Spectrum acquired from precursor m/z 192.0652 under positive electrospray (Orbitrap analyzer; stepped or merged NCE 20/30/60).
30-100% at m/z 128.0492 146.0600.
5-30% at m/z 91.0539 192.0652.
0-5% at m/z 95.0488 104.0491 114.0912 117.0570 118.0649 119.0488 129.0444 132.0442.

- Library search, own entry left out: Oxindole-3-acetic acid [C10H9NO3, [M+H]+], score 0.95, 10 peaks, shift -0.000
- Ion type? [M+H]+
- Neutral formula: C10H9NO3
- Any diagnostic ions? 91.0539 = benzyl/tropylium
- How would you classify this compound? Organoheterocyclic compounds > Quinolines and derivatives
- Write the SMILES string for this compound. O=C1CC(C(=O)O)c2ccccc2N1
